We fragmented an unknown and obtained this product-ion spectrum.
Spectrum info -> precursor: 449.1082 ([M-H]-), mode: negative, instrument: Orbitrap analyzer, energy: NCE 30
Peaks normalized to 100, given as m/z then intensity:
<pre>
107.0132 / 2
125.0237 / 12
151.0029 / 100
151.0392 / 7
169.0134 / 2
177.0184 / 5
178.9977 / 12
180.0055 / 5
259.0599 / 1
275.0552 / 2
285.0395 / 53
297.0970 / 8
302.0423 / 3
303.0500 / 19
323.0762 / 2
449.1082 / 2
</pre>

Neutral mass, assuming [M-H]-: 449.1082 + 1.0073 = 450.1155 Da.
My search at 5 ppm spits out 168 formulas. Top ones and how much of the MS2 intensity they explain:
C15H23FN6O5S2 -0.1 ppm, 100%
C21H21F2N2O5P -0.3 ppm, 100%
C13H17F3N10O3S -0.7 ppm, 100%
C21H22O11 -1.6 ppm, 100%
Fragment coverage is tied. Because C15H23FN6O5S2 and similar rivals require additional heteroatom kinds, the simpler C21H22O11 is chosen (-1.6 ppm; RDBE 11).
Explained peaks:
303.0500 C15H11O7-, loss of an anhydro-deoxyhexose (C6H10O4)
297.0970 C14H17O7-, loss of C7H4O4
285.0395 C15H9O6-, loss of C6H12O5
178.9977 C8H3O5-, loss of C13H18O6
151.0392 C8H7O3-, loss of C13H14O8
151.0029 C7H3O4-, loss of C14H18O7
125.0237 C6H5O3-, loss of C15H16O8
Substructure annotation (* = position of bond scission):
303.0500 *OC1C(=O)c2c(O)cc(O)cc2OC1c1ccc(O)c(O)c1
297.0970 *C(OC1OC(C)C(O)C(O)C1O)C(*)c1ccc(O)c(O)c1
285.0395 *C1C(=O)c2c(O)cc(O)cc2OC1c1ccc(O)c(O)c1
151.0029 *Oc1cc(O)cc(O)c1C(*)=O
The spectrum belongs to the C21H22O11 compound CC1OC(OC2C(=O)c3c(O)cc(O)cc3OC2c2ccc(O)c(O)c2)C(O)C(O)C1O.
Predicted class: Flavonoids / Flavonoid glycosides
